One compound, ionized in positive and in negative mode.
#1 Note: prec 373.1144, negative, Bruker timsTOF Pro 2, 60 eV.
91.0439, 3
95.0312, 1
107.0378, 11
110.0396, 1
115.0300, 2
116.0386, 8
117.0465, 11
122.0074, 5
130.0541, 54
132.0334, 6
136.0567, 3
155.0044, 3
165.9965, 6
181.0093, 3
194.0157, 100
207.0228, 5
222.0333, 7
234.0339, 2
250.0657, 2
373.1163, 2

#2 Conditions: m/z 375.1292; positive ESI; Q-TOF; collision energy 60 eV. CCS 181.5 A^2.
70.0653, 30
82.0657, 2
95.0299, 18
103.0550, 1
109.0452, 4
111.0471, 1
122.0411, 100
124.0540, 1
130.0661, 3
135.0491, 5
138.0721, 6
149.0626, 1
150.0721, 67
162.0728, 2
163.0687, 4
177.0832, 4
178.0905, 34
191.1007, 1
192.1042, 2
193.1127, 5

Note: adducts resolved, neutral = 374.1217 from 373.1144 as [M-H]-; 374.1219 from 375.1292 as [M+H]+.
FORMULA	C18H19FN4O2S
FRAGMENTS	from the [M+H]+ precursor, 150.0721 C9H9FN+; 138.0721 C8H9FN+; 122.0411 C7H5FN+; 95.0299 C6H4F+; 70.0653 C4H8N+
SMILES	O=S1(=O)NC(CN2CCN(c3ccc(F)cc3)CC2)=Nc2ccccc21
